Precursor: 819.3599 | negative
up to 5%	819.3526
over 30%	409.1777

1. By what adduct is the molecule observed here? [2M-H]-
2. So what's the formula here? C23H26N2O5
3. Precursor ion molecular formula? C46H51N4O10-
4. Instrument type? Bruker timsTOF Pro 2
5. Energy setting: 20 eV
6. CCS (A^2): 270.8
